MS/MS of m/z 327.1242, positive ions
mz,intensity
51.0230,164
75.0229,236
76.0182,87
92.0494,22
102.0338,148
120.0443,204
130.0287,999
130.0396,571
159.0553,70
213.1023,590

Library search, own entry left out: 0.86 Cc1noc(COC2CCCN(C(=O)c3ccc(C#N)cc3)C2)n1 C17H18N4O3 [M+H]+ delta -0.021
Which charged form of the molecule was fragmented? [M+H]+
What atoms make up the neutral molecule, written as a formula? C17H15FN4O2
Annotate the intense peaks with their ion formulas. 213.1023 C13H13N2O+; 130.0287 C8H4NO+; 120.0443 C7H6NO+; 75.0229 C6H3+; 51.0230 C4H3+
Contained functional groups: amide, nitrile, benzene ring, piperidine, pyrimidine, aryl fluoride
Structure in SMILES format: C(=O)(c1cccc(C#N)c1)N1CCCC(Oc2ncc(F)cn2)C1
Which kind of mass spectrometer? Orbitrap ID-X, MSn scans merged into one pseudo-MS2
Which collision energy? stepped or merged NCE 15/20/40/60
